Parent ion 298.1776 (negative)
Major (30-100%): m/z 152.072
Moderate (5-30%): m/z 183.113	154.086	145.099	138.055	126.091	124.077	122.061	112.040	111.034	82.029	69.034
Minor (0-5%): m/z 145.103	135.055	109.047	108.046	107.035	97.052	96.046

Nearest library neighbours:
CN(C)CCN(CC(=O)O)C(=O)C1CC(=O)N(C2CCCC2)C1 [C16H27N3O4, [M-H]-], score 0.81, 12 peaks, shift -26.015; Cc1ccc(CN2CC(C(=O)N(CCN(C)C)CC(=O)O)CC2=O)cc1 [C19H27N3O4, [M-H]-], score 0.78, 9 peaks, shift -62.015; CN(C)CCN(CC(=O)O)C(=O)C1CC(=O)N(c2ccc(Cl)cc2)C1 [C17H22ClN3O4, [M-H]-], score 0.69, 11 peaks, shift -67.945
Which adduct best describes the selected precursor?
[M-H]-
Formula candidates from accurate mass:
C14H25N3O4 (+1.2 ppm), C15H26FN3S (+5.8 ppm), C12H22FN7O (-7.1 ppm); 14 CHNOPSFCl formulas within 10 ppm
From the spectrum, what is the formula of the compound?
C14H25N3O4
What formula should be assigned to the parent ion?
C14H24N3O4-
Suggested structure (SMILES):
CC(C)N1CC(C(=O)N(CCN(C)C)CC(=O)O)CC1=O
MS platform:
Bruker timsTOF Pro 2
Energy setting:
40 eV
CCS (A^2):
178.3
